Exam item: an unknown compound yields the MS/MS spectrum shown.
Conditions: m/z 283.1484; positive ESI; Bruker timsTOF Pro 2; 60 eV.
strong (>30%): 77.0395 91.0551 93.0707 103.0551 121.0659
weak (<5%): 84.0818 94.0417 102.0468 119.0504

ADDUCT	[M+H]+
FORMULA	C14H22N2O2S
SMILES	CC(c1ccc(S(C)(=O)=O)cc1)N1CCC(N)CC1
